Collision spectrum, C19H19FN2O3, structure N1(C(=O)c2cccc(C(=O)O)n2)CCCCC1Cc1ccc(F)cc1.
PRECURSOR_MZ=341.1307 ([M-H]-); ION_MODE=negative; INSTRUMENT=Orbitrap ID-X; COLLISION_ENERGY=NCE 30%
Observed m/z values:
(218.099 100);
(216.083 60);
(297.142 25);
(186.072 22);
(341.132 16);
(162.036 16);
(184.057 14);
(109.046 11)
